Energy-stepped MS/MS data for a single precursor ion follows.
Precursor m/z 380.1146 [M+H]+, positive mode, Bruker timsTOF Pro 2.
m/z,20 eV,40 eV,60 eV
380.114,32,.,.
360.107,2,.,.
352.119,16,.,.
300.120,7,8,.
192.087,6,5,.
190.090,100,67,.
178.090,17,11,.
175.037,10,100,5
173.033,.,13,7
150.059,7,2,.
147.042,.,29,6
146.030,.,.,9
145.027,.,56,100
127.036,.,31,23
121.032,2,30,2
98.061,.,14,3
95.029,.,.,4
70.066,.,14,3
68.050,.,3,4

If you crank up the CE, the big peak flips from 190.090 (C8H16NO2S+) to 145.027 (C7H4F3+).
FRAGMENTS: 352.119 C15H21F3NO3S+; 190.090 C8H16NO2S+; 178.090 C7H16NO2S+; 175.037 C8H6F3O+; 147.042 C7H6F3+; 145.027 C7H4F3+; 121.032 C4H9O2S+; 98.061 C5H8NO+
FORMULA: C16H20F3NO4S
SMILES: CC(CS(C)(=O)=O)N(C(=O)COc1ccc(C(F)(F)F)cc1)C1CC1
